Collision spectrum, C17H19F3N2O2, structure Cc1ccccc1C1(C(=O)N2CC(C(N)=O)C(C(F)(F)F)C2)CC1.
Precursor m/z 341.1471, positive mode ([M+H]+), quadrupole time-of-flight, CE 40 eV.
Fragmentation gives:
<pre>
91.0545, 29 = C7H7+
115.0547, 2 = C9H7+
116.0623, 7 = C9H8+
129.0703, 8 = C10H9+
131.0860, 100 = C10H11+
</pre>
Ion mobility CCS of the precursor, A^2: 169.9
